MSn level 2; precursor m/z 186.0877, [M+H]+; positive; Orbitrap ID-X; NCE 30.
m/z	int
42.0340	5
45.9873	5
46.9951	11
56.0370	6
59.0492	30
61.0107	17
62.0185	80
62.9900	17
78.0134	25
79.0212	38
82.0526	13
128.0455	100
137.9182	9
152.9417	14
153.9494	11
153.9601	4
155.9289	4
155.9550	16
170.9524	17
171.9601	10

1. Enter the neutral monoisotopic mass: 185.0800
2. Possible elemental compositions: C7H11N3O3 (+2.1 ppm), C5H13F2N3S (+3.2 ppm)
3. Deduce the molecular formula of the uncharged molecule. C7H11N3O3
4. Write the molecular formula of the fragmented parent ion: C7H12N3O3+
5. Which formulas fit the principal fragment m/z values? 128.0455 C4H6N3O2+; 82.0526 C4H6N2+; 59.0492 C3H7O+
6. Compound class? Azoles / Imidazoles
7. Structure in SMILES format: c1([N+](=O)[O-])cnc(C)n1CC(C)O
8. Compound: Secnidazole
